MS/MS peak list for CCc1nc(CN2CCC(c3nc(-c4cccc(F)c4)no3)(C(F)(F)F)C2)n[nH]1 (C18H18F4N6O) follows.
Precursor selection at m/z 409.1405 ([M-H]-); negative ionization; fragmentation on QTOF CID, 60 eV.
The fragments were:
strong (>30%): 109.064 120.026 146.036 212.062 213.048 240.058
medium (5-30%): 91.029 95.048 96.026 110.072 119.025 134.028 137.084 185.052 214.042 245.045
Collision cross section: 188.3
